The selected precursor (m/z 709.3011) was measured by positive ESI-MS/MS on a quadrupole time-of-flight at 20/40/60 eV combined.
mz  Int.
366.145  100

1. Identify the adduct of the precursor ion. [2M+Na]+
2. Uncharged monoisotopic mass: 343.1557
3. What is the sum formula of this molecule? C16H18FN7O
4. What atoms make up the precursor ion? C32H36F2N14NaO2+
